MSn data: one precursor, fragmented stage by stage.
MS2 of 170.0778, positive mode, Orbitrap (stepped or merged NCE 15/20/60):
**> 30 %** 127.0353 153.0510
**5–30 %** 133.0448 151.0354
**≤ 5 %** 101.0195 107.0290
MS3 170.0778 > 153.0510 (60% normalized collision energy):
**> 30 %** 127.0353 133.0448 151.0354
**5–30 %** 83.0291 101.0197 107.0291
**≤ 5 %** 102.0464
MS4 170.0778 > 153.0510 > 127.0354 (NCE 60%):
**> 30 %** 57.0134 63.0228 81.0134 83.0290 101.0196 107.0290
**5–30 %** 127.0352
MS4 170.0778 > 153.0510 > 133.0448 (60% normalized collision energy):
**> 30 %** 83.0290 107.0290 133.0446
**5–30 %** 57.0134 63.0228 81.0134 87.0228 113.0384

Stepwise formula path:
C9H10F2N+ -(H3N)-> C9H7F2+ -(C2H2)-> C7H5F2+
C9H10F2N+ -(H3N)-> C9H7F2+ -(FH)-> C9H6F+
Q: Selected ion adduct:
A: [M+H]+
Q: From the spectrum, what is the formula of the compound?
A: C9H9F2N
Q: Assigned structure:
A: c1(F)ccc(C2CC2N)cc1F
